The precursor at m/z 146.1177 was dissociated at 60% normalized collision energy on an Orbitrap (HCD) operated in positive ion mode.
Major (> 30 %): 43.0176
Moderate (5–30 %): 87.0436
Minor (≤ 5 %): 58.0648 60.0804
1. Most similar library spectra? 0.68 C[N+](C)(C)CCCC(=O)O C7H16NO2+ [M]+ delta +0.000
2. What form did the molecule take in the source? [M]+
3. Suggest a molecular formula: C7H16NO2+
4. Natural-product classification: Fatty acids / Fatty esters / Wax monoesters
5. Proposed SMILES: [N+](C)(C)(C)CCOC(C)=O
6. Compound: acetylcholine
